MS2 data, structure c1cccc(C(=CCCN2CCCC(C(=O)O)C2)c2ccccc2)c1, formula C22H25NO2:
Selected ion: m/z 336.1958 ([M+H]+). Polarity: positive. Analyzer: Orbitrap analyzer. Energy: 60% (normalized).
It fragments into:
(91.0541, 876) <C7H7+>
(103.0541, 30) <C8H7+>
(128.0621, 263) <C10H8+>
(129.0699, 1000) <C10H9+>
(142.0864, 28) <C7H12NO2+>
(145.0649, 52)
(166.0781, 28) <C13H10+>
(168.1023, 28)
